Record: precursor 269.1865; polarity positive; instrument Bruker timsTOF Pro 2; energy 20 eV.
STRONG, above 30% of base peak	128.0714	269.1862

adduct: [M+H]+
neutral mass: 268.1787
formula: C14H24N2O3
fragments: 128.0714 C6H10NO2+
smiles: C(=O)(O)C1CCN(CC(=O)N(C)C2CCCCC2)C1
name: 1-{[cyclohexyl(methyl)carbamoyl]methyl}pyrrolidine-3-carboxylic acid
